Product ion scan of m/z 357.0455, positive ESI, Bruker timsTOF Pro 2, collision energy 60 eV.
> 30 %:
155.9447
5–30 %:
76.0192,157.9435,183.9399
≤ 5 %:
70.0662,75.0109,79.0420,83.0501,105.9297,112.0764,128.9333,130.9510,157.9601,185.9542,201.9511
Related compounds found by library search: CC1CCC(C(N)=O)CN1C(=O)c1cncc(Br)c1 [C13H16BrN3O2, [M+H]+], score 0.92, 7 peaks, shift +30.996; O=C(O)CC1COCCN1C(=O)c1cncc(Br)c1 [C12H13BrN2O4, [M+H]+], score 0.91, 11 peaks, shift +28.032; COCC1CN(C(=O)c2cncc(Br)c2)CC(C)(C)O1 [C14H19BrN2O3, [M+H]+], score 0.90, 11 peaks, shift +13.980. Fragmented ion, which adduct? [M+H]+. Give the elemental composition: C14H17BrN2O4. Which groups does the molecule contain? carboxylic acid; amide; pyridine; aryl bromide. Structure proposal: O=C(O)CCN(CC1CCCO1)C(=O)c1cncc(Br)c1.
